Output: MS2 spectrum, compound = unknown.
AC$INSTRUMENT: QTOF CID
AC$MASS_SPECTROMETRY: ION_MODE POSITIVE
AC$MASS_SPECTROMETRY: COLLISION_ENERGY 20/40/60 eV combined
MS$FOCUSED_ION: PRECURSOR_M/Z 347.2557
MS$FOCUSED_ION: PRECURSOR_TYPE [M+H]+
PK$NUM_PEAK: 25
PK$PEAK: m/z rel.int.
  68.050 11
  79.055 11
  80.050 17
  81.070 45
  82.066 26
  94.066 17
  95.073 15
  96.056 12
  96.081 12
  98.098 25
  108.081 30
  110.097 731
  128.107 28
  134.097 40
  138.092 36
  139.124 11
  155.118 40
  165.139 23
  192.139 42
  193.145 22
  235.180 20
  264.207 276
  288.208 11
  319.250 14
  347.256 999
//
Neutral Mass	346.2481
Formula	C18H30N6O
Groups	amide, tertiary amine, piperidine, pyrrolidine
Smiles	CC1CCC(NC(=O)C23CCCN(CC2)C3)CN1Cc1cnnn1C
